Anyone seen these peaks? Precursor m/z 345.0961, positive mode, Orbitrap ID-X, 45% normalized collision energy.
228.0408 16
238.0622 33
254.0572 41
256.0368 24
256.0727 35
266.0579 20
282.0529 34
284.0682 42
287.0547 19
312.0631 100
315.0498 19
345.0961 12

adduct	[M+H]+
formula	C18H16O7
precursor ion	C18H17O7+
rdbe	11
class	Benzenoids / Anthracenes
np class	Polyketides / Polycyclic aromatic polyketides
groups	ketone; phenol; methoxy; benzene ring
name	Obtusin
smiles	COc1cc2c(c(O)c1OC)C(=O)c1c(cc(C)c(O)c1OC)C2=O
